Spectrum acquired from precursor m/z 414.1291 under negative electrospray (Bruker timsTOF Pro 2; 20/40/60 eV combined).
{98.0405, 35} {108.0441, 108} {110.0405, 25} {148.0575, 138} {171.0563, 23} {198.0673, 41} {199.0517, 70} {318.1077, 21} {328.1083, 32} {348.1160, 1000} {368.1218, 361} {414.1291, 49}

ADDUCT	[M+HCOO]-
NEUTRAL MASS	369.1300
FORMULA	C17H18F3N3O3
RDBE	9
SMILES	O=C(NCc1coc(-c2ccccc2)n1)N1CC(CO)C(C(F)(F)F)C1
